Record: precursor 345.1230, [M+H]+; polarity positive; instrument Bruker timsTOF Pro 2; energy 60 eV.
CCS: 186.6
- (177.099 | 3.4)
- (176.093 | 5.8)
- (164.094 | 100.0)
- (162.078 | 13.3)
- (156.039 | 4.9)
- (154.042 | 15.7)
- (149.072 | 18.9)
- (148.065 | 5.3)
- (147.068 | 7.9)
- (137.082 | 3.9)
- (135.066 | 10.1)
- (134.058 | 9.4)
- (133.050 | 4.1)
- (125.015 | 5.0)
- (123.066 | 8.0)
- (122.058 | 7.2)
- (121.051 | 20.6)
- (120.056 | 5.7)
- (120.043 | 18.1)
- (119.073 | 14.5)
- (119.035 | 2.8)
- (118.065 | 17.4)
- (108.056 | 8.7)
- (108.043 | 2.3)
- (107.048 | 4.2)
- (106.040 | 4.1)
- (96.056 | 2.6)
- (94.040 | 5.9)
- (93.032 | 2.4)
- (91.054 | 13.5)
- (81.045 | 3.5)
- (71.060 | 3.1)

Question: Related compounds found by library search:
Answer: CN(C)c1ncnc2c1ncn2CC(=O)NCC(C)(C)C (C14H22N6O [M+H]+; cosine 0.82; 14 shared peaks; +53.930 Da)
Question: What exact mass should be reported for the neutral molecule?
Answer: 344.1152
Question: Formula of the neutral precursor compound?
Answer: C16H17ClN6O
Question: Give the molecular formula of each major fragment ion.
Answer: 164.094 C7H10N5+; 121.051 C5H5N4+; 120.043 C7H6NO+
Question: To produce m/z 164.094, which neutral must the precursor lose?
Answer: C9H8ClNO
Question: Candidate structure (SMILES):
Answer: Cc1ccc(NC(=O)Cn2cnc3c(N(C)C)ncnc32)cc1Cl
